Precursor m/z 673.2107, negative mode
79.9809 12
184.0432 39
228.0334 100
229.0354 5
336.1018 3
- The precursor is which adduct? [2M-H]-
- Identify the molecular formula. C15H19N3O4S
- Which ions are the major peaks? 228.0334 C9H10NO4S-; 184.0432 C8H10NO2S-; 79.9809 H2NO2S-
- Tentative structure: CCc1cc(CNS(=O)(=O)c2cc(C(=O)O)cc(C)c2C)[nH]n1
- Compound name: 3-{[(3-ethyl-1H-pyrazol-5-yl)methyl]sulfamoyl}-4,5-dimethylbenzoic acid
- MS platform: Bruker timsTOF Pro 2
- Which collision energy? 60 eV
- CCS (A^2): 246.9
